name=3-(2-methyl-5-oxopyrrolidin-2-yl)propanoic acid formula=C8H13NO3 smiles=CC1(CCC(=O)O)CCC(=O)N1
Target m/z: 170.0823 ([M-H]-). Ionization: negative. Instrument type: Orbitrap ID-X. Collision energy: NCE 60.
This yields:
weak: 126.0921 [C7H12NO-], 82.0295 [C4H4NO-], 68.0501 [C4H6N-], 55.0186 [C3H3O-], 40.0189 [C2H2N-]
medium: 82.0657 [C5H8N-], 54.0345 [C3H4N-], 52.0189 [C3H2N-]
strong: 110.0608 [C6H8NO-], 96.0451 [C5H6NO-], 81.0216 [C4H3NO-], 41.9981 [CNO-]
